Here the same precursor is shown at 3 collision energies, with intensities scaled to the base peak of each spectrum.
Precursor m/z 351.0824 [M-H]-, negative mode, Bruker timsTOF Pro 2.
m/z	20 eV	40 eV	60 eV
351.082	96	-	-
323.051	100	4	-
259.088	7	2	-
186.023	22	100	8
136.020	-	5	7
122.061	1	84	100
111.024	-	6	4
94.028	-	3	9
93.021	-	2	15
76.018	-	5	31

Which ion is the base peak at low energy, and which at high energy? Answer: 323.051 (C14H12FN2O4S-) and 122.061 (C7H8NO-), respectively.
- Top-ranked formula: C16H17FN2O4S
- Give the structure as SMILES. CCOc1ccc(S(=O)(=O)NC2CCOc3ccc(F)cc32)cn1
